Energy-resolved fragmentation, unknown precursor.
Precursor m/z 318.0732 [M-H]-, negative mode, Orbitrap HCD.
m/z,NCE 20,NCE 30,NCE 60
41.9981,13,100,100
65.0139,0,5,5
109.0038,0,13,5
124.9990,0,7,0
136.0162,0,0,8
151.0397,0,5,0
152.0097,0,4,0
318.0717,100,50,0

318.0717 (C14H12N3O6-) dominates at low energy and 41.9981 (CNO-) at high energy.
{"fragments": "109.0038 C4HN2O2-, 41.9981 CNO-", "formula": "C14H13N3O6", "smiles": "COc1ccc(C=Cc2[nH]c(=O)[nH]c(=O)c2[N+](=O)[O-])cc1OC", "name": "S.pombe lumazine synthase-IN-1"}
